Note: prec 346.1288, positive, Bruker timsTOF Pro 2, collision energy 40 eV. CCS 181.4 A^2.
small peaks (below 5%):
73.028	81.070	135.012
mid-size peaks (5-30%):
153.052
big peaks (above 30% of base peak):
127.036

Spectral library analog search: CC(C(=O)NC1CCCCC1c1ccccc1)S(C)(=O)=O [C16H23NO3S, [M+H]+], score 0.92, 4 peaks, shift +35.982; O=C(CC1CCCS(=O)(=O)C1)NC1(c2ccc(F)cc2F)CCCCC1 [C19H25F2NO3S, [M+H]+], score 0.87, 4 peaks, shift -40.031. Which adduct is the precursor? [M+H]+. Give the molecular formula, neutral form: C16H21F2NO3S. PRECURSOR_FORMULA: C16H22F2NO3S+. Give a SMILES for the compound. CS(=O)(=O)CCC(=O)NC(c1ccc(F)cc1F)C1CCCC1.
